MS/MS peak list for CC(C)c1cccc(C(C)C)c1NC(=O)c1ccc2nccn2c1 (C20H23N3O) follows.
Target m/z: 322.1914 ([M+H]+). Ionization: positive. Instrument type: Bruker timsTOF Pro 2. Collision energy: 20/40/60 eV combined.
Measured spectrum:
- over 30%: 322.193
- 5 to 30%: 280.146,264.140,238.099,236.111,222.104,119.061,118.053
- up to 5%: 248.119,147.056,117.046
Ion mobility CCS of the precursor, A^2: 180.4
